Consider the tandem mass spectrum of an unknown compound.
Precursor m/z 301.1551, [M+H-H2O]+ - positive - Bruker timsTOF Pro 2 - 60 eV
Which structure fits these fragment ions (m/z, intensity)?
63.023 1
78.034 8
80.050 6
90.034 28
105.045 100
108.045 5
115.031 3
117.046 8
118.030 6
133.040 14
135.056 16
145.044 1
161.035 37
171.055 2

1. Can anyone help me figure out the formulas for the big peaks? 161.035 C8H5N2O2+, 105.045 C6H5N2+, 90.034 C6H4N+
2. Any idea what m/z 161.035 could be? C8H5N2O2+
3. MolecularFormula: C17H22N2O4
4. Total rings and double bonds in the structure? 8
5. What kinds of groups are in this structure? carboxylic acid; amide; nitrile; benzene ring
6. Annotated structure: CCOc1ccc(C#N)cc1NC(=O)CC(CC)(CC)C(=O)O
